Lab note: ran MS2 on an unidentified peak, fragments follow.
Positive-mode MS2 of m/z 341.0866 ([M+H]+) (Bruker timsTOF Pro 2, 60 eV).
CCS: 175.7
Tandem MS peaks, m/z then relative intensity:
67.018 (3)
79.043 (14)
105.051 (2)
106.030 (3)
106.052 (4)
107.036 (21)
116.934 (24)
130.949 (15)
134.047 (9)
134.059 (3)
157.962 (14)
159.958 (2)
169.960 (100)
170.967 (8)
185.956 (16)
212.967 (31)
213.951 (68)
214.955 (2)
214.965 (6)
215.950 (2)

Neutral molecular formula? C15H21BrN2O2
Structure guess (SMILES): Cn1cc(Br)c(=O)c(C(=O)NCC(C)(C)C2CCC2)c1
Molecule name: 5-bromo-N-(2-cyclobutyl-2-methylpropyl)-1-methyl-4-oxo-1,4-dihydropyridine-3-carboxamide
